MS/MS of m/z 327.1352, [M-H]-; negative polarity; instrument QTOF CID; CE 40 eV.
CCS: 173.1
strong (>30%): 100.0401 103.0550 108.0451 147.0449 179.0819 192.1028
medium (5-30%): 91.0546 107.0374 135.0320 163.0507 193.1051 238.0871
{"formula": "C18H20N2O4", "smiles": "CCN(C(=O)c1ccc(C)[nH]c1=O)C(Cc1ccccc1)C(=O)O"}
